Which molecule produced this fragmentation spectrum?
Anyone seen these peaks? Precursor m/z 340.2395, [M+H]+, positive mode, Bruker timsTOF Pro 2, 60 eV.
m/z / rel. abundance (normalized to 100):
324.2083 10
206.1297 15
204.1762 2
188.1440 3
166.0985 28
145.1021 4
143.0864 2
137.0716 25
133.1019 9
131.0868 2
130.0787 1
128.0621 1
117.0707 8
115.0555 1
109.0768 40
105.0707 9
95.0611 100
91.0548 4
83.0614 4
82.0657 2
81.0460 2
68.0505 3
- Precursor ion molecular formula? C21H30N3O+
- Identify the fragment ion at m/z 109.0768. C6H9N2+
- What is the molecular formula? C21H29N3O
- Which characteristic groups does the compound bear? amide; benzene ring; pyrrolidine; imidazole
- In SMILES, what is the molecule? CC(C)c1ccc(CC2CCN(C(=O)CCc3cncn3C)C2)cc1
